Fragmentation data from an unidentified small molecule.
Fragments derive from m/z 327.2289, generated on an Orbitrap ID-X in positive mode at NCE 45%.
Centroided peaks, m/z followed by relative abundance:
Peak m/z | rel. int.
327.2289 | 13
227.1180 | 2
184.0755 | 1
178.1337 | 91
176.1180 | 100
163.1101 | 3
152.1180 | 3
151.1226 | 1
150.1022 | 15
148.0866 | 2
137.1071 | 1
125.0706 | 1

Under [M+H]+, neutral M equals 327.2289 - 1.0073 = 326.2216 Da.
Accurate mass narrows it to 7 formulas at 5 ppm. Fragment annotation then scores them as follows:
C18H26N6 -0.8 ppm, 98%
C17H30N2O4 +3.3 ppm, 2%
C15H27FN6O -4.3 ppm, 98%
Rather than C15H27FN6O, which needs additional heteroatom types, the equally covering C18H26N6 is selected (-0.8 ppm, RDBE 9).
Fragment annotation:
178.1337 C10H16N3+, loss of C8H11N3
176.1180 C10H14N3+, loss of C8H13N3
152.1180 C8H14N3+, loss of C10H13N3
150.1022 C8H12N3+, loss of C10H15N3
This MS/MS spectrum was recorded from CCc1c(C)nc(C)nc1N1CCN(c2nc(C)cc(C)n2)CC1, which has the formula C18H26N6.
